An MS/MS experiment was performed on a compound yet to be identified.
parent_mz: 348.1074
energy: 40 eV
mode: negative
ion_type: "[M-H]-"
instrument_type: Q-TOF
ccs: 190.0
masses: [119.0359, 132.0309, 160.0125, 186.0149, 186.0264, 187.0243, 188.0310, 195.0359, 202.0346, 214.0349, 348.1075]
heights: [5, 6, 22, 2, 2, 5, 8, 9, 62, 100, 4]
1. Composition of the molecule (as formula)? C16H14F3N5O
2. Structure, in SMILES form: FC(F)(F)c1cc(NCC2CCOc3ccccc32)n2ncnc2n1
3. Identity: N-[(3,4-dihydro-2H-1-benzopyran-4-yl)methyl]-5-(trifluoromethyl)-[1,2,4]triazolo[1,5-a]pyrimidin-7-amine
